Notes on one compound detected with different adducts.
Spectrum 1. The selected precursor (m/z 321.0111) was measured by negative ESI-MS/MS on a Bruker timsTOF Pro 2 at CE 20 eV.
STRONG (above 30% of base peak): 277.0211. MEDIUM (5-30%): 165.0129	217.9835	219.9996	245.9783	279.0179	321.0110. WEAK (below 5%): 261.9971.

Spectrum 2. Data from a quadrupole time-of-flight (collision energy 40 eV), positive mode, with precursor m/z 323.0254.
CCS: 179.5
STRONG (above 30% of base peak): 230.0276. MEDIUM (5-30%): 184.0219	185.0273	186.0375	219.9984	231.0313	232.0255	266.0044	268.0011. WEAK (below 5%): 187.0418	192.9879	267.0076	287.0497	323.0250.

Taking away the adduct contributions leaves 322.0184 from 321.0111 as [M-H]-; 322.0181 from 323.0254 as [M+H]+.
Candidate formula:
C14H11ClN2O3S
What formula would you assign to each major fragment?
from the [M-H]- precursor, 277.0211 C13H10ClN2OS-; 245.9783 C12H5ClNOS-; 219.9996 C11H7ClNS-; 217.9835 C11H5ClNS-; 165.0129 C7H5N2OS-
Elucidated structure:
C(=O)(O)c1ccc(C=Cc2ncc(C(=O)NC)s2)c(Cl)c1
